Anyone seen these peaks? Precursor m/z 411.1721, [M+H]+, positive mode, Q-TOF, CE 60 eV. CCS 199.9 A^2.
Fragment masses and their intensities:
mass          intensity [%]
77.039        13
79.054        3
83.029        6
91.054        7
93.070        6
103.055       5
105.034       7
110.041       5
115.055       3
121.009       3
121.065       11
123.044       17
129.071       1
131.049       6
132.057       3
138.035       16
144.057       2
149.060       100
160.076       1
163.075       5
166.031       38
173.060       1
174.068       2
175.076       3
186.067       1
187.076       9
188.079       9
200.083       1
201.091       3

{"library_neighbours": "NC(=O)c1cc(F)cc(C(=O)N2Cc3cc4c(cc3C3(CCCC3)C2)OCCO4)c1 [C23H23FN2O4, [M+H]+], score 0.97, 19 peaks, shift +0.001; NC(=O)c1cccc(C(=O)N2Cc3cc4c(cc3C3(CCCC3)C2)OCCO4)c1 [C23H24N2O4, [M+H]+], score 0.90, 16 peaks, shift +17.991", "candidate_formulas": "C23H23FN2O4 (+1.6 ppm), C22H28ClFO4 (-2.9 ppm), C18H24ClFN6O2 (+3.6 ppm); 148 CHNOPSFCl formulas within 10 ppm", "formula": "C23H23FN2O4", "groups": "amide; benzene ring; aryl fluoride", "smiles": "NC(=O)c1ccc(F)c(C(=O)N2Cc3cc4c(cc3C3(CCCC3)C2)OCCO4)c1"}
